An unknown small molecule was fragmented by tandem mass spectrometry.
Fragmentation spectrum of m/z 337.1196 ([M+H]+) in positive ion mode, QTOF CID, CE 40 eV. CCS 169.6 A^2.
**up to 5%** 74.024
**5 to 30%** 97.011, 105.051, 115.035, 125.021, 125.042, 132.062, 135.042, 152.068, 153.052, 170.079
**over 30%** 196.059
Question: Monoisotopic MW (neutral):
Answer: 336.1119
Question: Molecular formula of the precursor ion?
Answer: C14H20F3N2O2S+
Question: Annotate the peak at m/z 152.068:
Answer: C6H9F3N+
Question: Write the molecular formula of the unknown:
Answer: C14H19F3N2O2S
Question: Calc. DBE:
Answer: 5
Question: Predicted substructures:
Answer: alcohol, urea, piperidine, thiophene, trifluoromethyl
Question: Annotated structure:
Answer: CC(Cc1cccs1)NC(=O)N1CCC(O)(C(F)(F)F)CC1
